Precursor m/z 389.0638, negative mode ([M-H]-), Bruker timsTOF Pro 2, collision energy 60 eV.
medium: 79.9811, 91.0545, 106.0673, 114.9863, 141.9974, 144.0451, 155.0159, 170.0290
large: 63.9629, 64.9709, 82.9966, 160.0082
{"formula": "C18H18N2O4S2", "smiles": "Cc1ccc(S(=O)(=O)NCc2ccco2)cc1C(=O)NCc1cccs1"}
